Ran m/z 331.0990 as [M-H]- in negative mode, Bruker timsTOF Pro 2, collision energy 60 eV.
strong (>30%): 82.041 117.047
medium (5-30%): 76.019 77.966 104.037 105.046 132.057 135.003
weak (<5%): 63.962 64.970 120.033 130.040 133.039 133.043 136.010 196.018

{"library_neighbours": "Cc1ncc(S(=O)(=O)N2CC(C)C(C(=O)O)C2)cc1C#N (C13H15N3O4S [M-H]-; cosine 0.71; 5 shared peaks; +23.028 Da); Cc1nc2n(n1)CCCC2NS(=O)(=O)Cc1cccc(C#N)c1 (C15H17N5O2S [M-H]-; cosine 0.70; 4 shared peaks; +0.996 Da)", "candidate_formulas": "C12H25ClO6S (+0.7 ppm), C14H16N6O2S (+2.2 ppm), C13H17F5O4 (+4.7 ppm), C8H19Cl2FN8O (+6.0 ppm); 82 CHNOPSFCl formulas within 10 ppm", "formula": "C14H16N6O2S", "fragments": "136.010 C6H4N2S-; 135.003 C6H3N2S-; 132.057 C7H6N3-; 117.047 C7H5N2-; 105.046 C6H5N2-; 104.037 C6H4N2-; 82.041 C3H4N3-; 77.966 NO2S-", "smiles": "Cc1nc2n(n1)CCCC2NS(=O)(=O)c1cnc(C)c(C#N)c1"}
